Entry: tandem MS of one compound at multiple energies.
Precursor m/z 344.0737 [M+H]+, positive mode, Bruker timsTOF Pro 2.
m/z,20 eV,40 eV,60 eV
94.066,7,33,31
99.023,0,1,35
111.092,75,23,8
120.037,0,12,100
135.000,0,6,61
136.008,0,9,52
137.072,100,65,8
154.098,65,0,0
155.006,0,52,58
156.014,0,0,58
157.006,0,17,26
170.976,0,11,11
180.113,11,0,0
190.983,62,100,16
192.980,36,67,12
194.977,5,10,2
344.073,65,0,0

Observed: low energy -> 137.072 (C7H9N2O+) base peak; high energy -> 120.037 (C8H5F+) base peak.
FRAGMENTS	190.983 C8H6Cl2F+; 180.113 C9H14N3O+; 170.976 C8H5Cl2+; 156.014 C8H6ClF+; 155.006 C8H5ClF+; 154.098 C7H12N3O+; 137.072 C7H9N2O+; 135.000 C8H4Cl+
FORMULA	C15H16Cl2FN3O
SMILES	O=C(NC(C)c1cc(F)c(Cl)cc1Cl)N1CCC(C#N)CC1
